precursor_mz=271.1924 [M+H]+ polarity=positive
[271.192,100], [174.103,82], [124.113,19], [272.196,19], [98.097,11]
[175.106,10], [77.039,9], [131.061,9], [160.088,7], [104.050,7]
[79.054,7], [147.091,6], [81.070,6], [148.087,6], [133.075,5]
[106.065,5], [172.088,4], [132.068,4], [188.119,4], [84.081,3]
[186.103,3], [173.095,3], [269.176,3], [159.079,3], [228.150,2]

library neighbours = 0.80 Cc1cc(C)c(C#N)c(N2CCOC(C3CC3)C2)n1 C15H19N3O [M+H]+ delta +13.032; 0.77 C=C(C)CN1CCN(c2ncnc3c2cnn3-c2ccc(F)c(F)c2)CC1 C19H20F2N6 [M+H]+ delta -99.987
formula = C16H22N4
rdbe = 8
smiles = Cc1cc(C)c(C#N)c(N2CCN3CCCCC3C2)n1
instrument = Bruker timsTOF Pro 2
collision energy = stepped 20/40/60 eV
ccs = 167.2
